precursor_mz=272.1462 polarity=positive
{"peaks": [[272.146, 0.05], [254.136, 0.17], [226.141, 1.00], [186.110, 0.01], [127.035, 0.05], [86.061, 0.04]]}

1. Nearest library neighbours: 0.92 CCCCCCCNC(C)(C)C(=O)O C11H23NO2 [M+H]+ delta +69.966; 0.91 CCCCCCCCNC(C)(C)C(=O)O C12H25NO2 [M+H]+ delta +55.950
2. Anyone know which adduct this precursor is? [M+H]+
3. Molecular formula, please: C14H19F2NO2
4. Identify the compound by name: N-[4-(3,4-difluorophenyl)butan-2-yl]-2-hydroxy-2-methylpropanamide
5. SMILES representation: CC(CCc1ccc(F)c(F)c1)NC(=O)C(C)(C)O
6. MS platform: Bruker timsTOF Pro 2
7. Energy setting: 20 eV
8. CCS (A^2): 156.4
